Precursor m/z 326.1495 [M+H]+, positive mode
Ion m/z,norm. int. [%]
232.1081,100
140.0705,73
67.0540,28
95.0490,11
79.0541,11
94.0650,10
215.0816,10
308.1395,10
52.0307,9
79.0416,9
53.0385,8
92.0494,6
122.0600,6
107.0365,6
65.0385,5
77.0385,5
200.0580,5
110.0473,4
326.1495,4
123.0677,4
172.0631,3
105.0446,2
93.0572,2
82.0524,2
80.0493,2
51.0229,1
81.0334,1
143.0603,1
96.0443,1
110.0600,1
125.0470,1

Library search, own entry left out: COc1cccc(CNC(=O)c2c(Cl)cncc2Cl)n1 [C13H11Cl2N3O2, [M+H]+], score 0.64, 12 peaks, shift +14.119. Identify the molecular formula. C18H19N3O3. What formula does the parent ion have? C18H20N3O3+. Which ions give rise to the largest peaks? 308.1395 C18H18N3O2+, 232.1081 C12H14N3O2+, 215.0816 C12H11N2O2+, 95.0490 C6H7O+, 94.0650 C6H8N+, 79.0541 C6H7+, 67.0540 C5H7+, 52.0307 C4H4+. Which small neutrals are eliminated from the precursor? H2O (water) to 308.1395. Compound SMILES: COc1cccc(Cn2cccc(NC(=O)C3CC=CC3)c2=O)n1. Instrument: Orbitrap ID-X, MSn scans merged into one pseudo-MS2. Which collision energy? merged NCE 20/30/40/60.
